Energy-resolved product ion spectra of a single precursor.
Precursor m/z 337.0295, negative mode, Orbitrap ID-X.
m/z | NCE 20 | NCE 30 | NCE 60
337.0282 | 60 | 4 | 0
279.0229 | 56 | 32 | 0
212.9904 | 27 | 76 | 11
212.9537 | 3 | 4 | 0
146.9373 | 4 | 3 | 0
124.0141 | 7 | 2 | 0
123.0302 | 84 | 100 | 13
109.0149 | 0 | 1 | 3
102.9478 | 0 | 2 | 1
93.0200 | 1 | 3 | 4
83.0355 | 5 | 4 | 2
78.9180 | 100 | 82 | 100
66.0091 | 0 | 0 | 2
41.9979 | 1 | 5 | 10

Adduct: [M-H]-
Fragments: 279.0229 C11H12BrN4-, 123.0302 C4H3N4O-, 78.9180 Br-, 41.9979 CNO-
Formula: C13H15BrN4O2
Smiles: CC(C)c1ccc(OCC(=O)Nc2ncn[nH]2)c(Br)c1
